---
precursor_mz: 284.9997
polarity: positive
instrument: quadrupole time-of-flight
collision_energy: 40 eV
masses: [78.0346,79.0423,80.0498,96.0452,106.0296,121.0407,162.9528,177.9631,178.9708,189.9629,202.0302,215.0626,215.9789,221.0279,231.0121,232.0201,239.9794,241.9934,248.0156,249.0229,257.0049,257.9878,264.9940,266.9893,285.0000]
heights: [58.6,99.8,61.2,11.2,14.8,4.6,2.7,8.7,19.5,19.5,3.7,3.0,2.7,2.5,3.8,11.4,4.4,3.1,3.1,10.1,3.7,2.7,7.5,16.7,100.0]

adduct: [M+H]+
formula: C12H7Cl2FN2O
smiles: O=C(Nc1cc(Cl)c(Cl)cc1F)c1cccnc1
